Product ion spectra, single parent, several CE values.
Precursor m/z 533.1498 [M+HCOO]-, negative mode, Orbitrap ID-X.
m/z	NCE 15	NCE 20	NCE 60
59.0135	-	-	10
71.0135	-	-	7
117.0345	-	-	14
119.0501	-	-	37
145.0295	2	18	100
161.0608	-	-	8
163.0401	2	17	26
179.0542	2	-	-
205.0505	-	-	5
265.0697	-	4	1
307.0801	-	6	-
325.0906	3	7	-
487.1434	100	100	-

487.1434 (C21H27O13-) is most intense at low collision energy but is overtaken by 145.0295 (C9H5O2-) at high collision energy.
Q: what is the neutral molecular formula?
C21H28O13
Ontology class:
Hydroxycinnamic acids and derivatives
Proposed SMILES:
OC1C(O)C(COC(=O)C=Cc2ccc(O)cc2)OC(OC2(CO)OC(CO)C(O)C2O)C1O
Library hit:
alpha-D-Glucopyranoside, beta-L-fructofuranosyl 6-O-[(2E)-3-(4-hydroxyphenyl)-1-oxo-2-propen-1-yl]-
